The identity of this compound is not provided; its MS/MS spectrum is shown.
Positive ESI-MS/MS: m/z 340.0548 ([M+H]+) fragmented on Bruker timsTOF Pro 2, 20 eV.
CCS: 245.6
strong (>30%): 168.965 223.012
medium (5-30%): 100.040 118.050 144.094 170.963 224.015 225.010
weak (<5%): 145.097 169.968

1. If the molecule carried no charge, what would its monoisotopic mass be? 339.0470
2. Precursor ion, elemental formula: C15H19BrNO3+
3. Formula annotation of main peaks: 223.012 C11H12Br+, 168.965 C7H6Br+, 144.094 C11H12+
4. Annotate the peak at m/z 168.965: C7H6Br+
5. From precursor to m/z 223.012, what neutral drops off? C4H7NO3
6. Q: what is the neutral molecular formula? C15H18BrNO3
7. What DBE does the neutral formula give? 7
8. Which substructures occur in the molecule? carboxylic acid, amide, benzene ring, aryl bromide
9. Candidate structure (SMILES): CC(C(=O)O)C(=O)NC(c1ccc(Br)cc1)C1CCC1
